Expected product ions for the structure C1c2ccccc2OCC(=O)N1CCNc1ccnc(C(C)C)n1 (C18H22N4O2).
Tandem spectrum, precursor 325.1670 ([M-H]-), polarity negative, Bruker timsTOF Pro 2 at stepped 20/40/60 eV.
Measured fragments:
mz,intensity
106.0425,8
107.0500,7
134.0608,20
136.0882,100
144.0456,4
146.0597,8
149.0608,4
150.1030,3
158.0619,2
161.0605,5
177.1144,19
283.1572,83
325.1683,7
Collision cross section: 179.9
